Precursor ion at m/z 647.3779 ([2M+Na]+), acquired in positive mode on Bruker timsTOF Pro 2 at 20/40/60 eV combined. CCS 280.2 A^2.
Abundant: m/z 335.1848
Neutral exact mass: 312.1950. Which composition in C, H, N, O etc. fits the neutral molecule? C18H24N4O. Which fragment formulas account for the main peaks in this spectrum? 335.1848 C18H24N4NaO+.
